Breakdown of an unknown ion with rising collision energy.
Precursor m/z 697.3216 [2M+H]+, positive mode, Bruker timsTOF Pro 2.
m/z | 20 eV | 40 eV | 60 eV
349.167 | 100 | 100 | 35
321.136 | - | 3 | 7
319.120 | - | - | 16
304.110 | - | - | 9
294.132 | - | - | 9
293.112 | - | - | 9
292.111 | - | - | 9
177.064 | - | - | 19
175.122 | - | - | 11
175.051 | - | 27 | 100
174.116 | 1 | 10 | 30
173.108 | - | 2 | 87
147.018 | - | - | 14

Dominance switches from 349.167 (C20H21N4O2+) to 175.051 (C9H7N2O2+) across the collision energy range.
{"fragments": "349.167 C20H21N4O2+; 319.120 C18H15N4O2+; 175.051 C9H7N2O2+; 174.116 C11H14N2+; 173.108 C11H13N2+; 147.018 C7H3N2O2+", "formula": "C20H20N4O2", "smiles": "CCc1noc2ncc(C(=O)N3CCN(C4CC4)c4ccccc43)cc12"}
